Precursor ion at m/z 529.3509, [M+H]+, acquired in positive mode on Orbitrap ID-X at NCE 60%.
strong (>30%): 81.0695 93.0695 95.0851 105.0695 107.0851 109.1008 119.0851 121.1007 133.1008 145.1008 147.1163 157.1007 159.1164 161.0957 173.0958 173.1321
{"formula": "C32H48O6", "groups": "ester, ketone, alcohol, epoxide, steroid-type tetracycle", "smiles": "C(C(C)C1=C2CC(O)C3C4(C)CCC(=O)C(C)(C)C4CCC3(C)C2(C)CC1=O)C(OC(C)=O)C1OC1(C)C", "name": "Alisol C monoacetate", "reported_from": "Alisma plantago-aquatica"}
